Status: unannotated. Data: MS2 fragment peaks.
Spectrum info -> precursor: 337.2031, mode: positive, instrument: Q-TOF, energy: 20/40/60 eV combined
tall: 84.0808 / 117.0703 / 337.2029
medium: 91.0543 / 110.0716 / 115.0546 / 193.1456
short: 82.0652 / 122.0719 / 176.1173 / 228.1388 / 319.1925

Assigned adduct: [M+H]+. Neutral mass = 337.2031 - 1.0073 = 336.1958 Da.
25 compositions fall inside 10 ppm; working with C20H24N4O (+2.4 ppm; RDBE 11).
My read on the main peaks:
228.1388 C15H18NO+, loss of C5H7N3
193.1456 C10H17N4+, loss of C10H8O
117.0703 C9H9+, loss of C11H16N4O
115.0546 C9H7+, loss of C11H18N4O
110.0716 C5H8N3+, loss of C15H17NO
91.0543 C7H7+, loss of C13H18N4O; benzyl/tropylium
84.0808 C5H10N+, loss of C15H15N3O; tetrahydropyridinium (piperidine type)
Which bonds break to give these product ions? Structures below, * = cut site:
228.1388 *C1CCN(C(=O)C2CCc3ccccc32)CC1
193.1456 *N1CCC(N(C)c2cccnn2)CC1
117.0703 *C1CCc2ccccc21
115.0546 *C1CCc2ccccc21
Identified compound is N-[1-(2,3-dihydro-1H-indene-1-carbonyl)piperidin-4-yl]-N-methylpyridazin-3-amine; C20H24N4O; CN(c1cccnn1)C1CCN(C(=O)C2CCc3ccccc32)CC1
